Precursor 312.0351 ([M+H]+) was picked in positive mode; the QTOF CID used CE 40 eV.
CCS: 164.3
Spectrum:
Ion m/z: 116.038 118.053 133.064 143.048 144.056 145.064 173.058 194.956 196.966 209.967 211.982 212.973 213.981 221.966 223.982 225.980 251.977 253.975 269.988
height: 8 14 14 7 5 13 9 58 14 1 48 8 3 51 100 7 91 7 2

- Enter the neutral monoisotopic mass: 311.0269
- Parent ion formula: C12H15BrN3O2+
- Exercise: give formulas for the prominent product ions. 251.977 C9H7BrN3O+; 223.982 C8H7BrN3+; 194.956 C7H4BrN2+
- How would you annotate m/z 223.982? C8H7BrN3+
- Loss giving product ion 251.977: C3H8O
- From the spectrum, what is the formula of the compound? C12H14BrN3O2
- In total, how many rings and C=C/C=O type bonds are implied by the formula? 7
- Does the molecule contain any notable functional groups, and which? amide, pyridine, aryl bromide
- Structure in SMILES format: CC(C)OCC(=O)Nc1cc(Br)c2cc[nH]c2n1
